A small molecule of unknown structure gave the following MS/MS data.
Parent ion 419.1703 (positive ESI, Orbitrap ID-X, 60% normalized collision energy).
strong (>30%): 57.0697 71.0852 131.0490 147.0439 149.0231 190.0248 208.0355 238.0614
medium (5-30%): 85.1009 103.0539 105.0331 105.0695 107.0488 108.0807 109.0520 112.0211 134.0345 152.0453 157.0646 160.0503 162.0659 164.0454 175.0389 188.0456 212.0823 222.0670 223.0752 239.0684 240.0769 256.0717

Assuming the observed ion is [M+H]+, M is 419.1703 - 1.0073 = 418.1630 Da.
For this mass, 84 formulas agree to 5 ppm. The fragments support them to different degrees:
C17H23N8O3P -0.1 ppm, 99%
C16H19FN10O3 +1.1 ppm, 99%
C23H22N4O4 -2.6 ppm, 99%
Fragment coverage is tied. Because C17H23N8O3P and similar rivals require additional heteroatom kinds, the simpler C23H22N4O4 is chosen (-2.6 ppm; RDBE 15).
The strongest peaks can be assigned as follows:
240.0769 C13H10N3O2+, loss of C10H13NO2
238.0614 C13H8N3O2+, loss of C10H15NO2
190.0248 C8H4N3O3+, loss of C15H19NO
147.0439 C9H7O2+, loss of C14H16N4O2
131.0490 C9H7O+, loss of C14H16N4O3
Cleaved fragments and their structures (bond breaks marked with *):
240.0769 *c1ccccc1C1C=C(C(=O)O)Nc2c(*)cnn21
238.0614 *c1ccccc1C1C=C(C(=O)O)Nc2c(*)cnn21
190.0248 *C(=O)c1cnn2c1NC(C(=O)O)=CC2*
131.0490 *C(*)c1ccccc1OCC
The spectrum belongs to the C23H22N4O4 compound O=C(O)C1=CC(c2ccccc2OCC)n2ncc(C(=O)Nc3cccc(C)c3)c2N1.
